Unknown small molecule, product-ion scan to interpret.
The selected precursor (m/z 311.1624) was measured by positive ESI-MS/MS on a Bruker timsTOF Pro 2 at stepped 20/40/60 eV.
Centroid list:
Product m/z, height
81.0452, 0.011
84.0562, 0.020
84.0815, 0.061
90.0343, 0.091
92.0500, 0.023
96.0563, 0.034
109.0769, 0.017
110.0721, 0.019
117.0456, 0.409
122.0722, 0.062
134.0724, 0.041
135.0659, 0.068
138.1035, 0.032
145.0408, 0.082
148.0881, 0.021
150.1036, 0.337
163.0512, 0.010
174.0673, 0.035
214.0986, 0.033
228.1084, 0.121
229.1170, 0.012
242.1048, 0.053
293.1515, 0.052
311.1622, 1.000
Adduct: [M+H]+
Neutral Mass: 310.1542
Precursor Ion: C16H19N6O+
Fragments: 242.1048 C12H12N5O+; 150.1036 C8H12N3+; 145.0408 C8H5N2O+; 135.0659 C6H7N4+; 122.0722 C6H8N3+; 117.0456 C7H5N2+; 90.0343 C6H4N+; 84.0815 C5H10N+
Diagnostic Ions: 84.0815 = tetrahydropyridinium (piperidine type)
Formula: C16H18N6O
Rdbe: 11
Groups: amide; nitrile; pyridine; piperidine
Smiles: N1(C(=O)c2ccc(C#N)c(C)n2)CCCCC1c1n[nH]c(C)n1
